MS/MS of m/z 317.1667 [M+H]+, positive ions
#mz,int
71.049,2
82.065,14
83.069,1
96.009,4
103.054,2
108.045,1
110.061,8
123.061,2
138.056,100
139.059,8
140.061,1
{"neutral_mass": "316.1587", "candidate_formulas": "C18H21FN2O2 (+2.3 ppm), C18H24N2OS (-4.8 ppm), C13H22ClFN6 (+5.0 ppm); 34 CHNOPSFCl formulas within 10 ppm", "formula": "C18H21FN2O2", "fragments": "138.056 C7H8NO2+, 96.009 C4H2NO2+, 82.065 C5H8N+", "rdbe": "9", "smiles": "CC(C)c1ocnc1C(=O)N(CCc1cccc(F)c1)C1CC1", "instrument": "Bruker timsTOF Pro 2", "collision_energy": "40 eV", "ccs": "168.8"}
